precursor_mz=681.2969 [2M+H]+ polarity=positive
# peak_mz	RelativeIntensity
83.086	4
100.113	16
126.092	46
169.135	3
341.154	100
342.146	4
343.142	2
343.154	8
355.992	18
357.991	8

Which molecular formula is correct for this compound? C16H24N2O4S. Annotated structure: CC1CCN(C(=O)NCCOc2ccc(S(C)(=O)=O)cc2)CC1. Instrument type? Bruker timsTOF Pro 2. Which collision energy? stepped 20/40/60 eV. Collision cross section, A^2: 245.2.
